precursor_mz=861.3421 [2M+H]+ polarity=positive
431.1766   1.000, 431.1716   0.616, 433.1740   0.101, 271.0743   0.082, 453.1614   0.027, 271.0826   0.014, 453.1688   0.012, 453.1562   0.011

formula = C21H26N4O4S
name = 2-[5-(diethylsulfamoyl)-2-oxo-1,2-dihydropyridin-1-yl]-N-[2-(1H-indol-3-yl)ethyl]acetamide
smiles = c1cccc2c(CCNC(=O)Cn3cc(S(=O)(=O)N(CC)CC)ccc3=O)c[nH]c12
instrument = Bruker timsTOF Pro 2
collision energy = 20 eV
ccs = 271.4
